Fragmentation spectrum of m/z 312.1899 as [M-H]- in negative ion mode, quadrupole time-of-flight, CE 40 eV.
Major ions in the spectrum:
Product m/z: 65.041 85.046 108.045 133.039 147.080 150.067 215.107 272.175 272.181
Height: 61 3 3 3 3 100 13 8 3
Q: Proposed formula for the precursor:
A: C16H24F2N3O-
Q: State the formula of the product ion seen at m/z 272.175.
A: C16H22N3O-
Q: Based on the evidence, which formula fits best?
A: C16H25F2N3O
Q: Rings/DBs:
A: 5
Q: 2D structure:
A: CC(C)Cn1ncc(NC(=O)CC2CC(F)(F)C2)c1C(C)C
Q: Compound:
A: 2-(3,3-difluorocyclobutyl)-N-[1-(2-methylpropyl)-5-(propan-2-yl)-1H-pyrazol-4-yl]acetamide
